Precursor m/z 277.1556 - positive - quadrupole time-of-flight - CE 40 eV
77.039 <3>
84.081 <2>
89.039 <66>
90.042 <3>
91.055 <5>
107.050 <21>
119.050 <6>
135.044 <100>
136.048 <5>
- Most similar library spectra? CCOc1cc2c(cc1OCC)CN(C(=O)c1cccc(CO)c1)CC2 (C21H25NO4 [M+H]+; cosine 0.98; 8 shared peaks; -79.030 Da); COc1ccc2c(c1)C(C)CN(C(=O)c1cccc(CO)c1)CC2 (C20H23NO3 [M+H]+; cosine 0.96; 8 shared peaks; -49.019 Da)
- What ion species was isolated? [M+H]+
- What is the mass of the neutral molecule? 276.1474
- Formulas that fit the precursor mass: C8H20N8OS (+0.9 ppm), C15H20N2O3 (+3.4 ppm), C10H21ClN6O (+6.5 ppm), C10H20F4N2O2 (+8.1 ppm); 15 CHNOPSFCl formulas within 10 ppm
- Molecular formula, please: C15H20N2O3
- Which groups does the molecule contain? amide; alcohol; benzene ring; pyrrolidine
- Output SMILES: c1(CO)cccc(C(=O)N2CCC(C)(C(=O)NC)C2)c1
- What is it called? 1-[3-(hydroxymethyl)benzoyl]-N,3-dimethylpyrrolidine-3-carboxamide
